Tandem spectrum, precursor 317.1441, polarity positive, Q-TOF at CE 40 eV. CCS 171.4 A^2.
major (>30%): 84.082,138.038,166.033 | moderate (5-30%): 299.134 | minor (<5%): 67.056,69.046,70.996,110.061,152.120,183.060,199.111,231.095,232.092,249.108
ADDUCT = [M+H]+
FORMULA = C16H20N4OS
FRAGMENTS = 299.134 C16H19N4S+, 166.033 C8H8NOS+, 152.120 C8H14N3+, 138.038 C7H8NS+, 84.082 C5H10N+
RDBE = 9
SMILES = O=C(Cc1csc(C2CC2)n1)NC1CCCC1n1ccnc1
